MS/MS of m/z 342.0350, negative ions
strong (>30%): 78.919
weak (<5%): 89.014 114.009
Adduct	[M-H]-
Formula	C14H18BrNO4
Smiles	O(C)C1(C(=O)NCc2cc(Br)cc(OC)c2)CCOC1
Instrument	Bruker timsTOF Pro 2
Collision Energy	60 eV
Ccs	172.5
